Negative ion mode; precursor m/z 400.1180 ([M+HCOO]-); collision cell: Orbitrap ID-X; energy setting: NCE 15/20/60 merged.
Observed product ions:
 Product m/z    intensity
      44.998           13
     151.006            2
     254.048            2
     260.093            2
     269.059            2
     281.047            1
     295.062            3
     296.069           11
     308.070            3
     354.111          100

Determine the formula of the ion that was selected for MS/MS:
C19H19ClN5O3-
m/z 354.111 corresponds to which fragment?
C18H17ClN5O-
Give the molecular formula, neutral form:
C18H18ClN5O
Structure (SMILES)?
OCCCNc1cc(-c2ccnc(Nc3cccc(Cl)c3)n2)ccn1
